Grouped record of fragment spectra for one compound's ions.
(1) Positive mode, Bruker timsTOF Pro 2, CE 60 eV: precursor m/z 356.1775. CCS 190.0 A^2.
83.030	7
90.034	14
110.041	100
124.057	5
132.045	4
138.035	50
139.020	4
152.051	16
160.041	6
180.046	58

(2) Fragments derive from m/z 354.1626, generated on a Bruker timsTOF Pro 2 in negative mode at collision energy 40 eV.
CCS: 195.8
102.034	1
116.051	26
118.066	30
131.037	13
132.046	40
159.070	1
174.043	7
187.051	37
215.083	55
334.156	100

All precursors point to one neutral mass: 355.1702 from 356.1775 as [M+H]+; 355.1699 from 354.1626 as [M-H]-.
Question: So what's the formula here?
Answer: C20H22FN3O2
Question: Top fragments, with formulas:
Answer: from the [M+H]+ precursor, 180.046 C9H7FNO2+, 160.041 C9H6NO2+, 152.051 C8H7FNO+, 138.035 C7H5FNO+, 110.041 C6H5FN+
Question: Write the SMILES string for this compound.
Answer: CC(=O)Nc1cc(C(=O)NCC(C)N2CCc3ccccc32)ccc1F
